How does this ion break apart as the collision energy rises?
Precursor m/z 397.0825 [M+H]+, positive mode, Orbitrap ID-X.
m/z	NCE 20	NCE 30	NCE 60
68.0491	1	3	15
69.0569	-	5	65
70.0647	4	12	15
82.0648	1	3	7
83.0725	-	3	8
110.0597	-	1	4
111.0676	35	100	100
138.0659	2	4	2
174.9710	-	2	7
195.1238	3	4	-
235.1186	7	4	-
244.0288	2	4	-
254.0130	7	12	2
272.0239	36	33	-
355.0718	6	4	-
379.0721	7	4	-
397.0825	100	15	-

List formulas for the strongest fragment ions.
272.0239 C12H12Cl2NO2+, 254.0130 C12H10Cl2NO+, 70.0647 C4H8N+, 69.0569 C4H7N+, 68.0491 C4H6N+
Formula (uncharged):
C17H18Cl2N4O3
Structural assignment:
CC(=O)Nc1cnn(C2CCN(C(=O)COc3ccc(Cl)cc3Cl)C2)c1
